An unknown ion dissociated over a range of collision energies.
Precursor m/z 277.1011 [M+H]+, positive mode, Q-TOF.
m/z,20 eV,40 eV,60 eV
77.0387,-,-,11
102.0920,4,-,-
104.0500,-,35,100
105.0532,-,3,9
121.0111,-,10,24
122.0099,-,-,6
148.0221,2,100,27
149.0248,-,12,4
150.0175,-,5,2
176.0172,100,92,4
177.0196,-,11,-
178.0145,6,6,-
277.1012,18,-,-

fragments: 176.0172 C9H6NOS+; 148.0221 C8H6NS+
formula: C14H16N2O2S
smiles: O=C(NCC1CCCO1)c1sccc1-n1cccc1
